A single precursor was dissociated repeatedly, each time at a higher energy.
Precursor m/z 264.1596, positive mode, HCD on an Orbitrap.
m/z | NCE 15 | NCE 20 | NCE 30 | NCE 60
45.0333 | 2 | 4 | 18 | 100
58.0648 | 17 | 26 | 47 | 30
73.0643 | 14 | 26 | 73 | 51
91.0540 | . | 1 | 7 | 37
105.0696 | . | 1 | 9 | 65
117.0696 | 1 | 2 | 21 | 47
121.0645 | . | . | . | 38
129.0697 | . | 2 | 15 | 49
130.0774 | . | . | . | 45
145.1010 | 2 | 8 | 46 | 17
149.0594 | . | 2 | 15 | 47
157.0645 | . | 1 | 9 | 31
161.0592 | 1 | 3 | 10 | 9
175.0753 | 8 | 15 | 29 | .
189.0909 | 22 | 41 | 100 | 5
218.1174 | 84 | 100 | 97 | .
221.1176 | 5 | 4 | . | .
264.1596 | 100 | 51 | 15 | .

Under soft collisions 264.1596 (C15H22NO3+) leads; under hard collisions 45.0333 (C2H5O+) leads.
1. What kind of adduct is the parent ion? [M+H]+
2. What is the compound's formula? C15H21NO3
3. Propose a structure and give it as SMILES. CCOC1CCNC(c2ccc(C(=O)OC)cc2)C1
